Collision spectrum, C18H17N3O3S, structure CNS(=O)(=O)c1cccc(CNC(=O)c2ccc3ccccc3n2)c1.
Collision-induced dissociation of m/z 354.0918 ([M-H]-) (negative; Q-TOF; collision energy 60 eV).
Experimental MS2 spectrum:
# large
93.9974
# medium
63.9618,131.0359,170.0281
# small
106.0659,120.0215,120.0440,133.0776,145.0417,154.0109
Ion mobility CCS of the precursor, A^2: 192.8
